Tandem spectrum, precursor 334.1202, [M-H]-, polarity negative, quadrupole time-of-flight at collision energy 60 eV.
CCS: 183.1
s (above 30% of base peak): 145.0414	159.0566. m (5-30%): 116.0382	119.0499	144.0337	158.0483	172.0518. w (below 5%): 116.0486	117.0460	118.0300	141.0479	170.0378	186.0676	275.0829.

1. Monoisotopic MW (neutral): 335.1270
2. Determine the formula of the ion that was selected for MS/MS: C19H16N3O3-
3. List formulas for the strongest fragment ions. 172.0518 C9H6N3O-, 159.0566 C9H7N2O-, 145.0414 C8H5N2O-
4. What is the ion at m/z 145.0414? C8H5N2O-
5. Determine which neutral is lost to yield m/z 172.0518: C10H10O2
6. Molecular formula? C19H17N3O3
7. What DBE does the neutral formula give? 13
8. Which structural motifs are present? amide, benzene ring, pyrimidine
9. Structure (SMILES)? c1(C(=O)N(C)Cc2nc3ccccc3c(=O)[nH]2)ccc2c(c1)COC2
